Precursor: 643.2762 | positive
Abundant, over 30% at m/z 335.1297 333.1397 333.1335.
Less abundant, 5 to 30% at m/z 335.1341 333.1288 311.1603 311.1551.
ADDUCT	[2M+Na]+
NEUTRAL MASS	310.1448
FORMULA	C16H23ClN2O2
FRAGMENTS	333.1335 C16H23ClN2NaO2+
RDBE	6
INSTRUMENT	Bruker timsTOF Pro 2
COLLISION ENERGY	40 eV
CCS	251.3
